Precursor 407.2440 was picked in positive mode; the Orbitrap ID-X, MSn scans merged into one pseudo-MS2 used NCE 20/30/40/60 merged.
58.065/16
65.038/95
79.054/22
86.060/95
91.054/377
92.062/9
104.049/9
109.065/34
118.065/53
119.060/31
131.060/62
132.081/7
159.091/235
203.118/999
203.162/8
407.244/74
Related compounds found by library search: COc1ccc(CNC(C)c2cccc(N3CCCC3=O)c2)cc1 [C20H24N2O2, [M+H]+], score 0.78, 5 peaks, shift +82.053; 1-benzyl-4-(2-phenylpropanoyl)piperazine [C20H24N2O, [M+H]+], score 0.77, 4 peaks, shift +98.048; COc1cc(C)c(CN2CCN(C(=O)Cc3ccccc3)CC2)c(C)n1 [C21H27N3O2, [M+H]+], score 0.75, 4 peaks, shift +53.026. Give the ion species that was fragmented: [M+H]+. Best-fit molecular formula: C24H30N4O2. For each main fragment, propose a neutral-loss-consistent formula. 203.118 C12H15N2O+, 159.091 C10H11N2+, 91.054 C7H7+. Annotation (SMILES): Cc1ccc(N=C(C(=Nc2ccc(C)cc2)N2CCOCC2)N2CCOCC2)cc1.
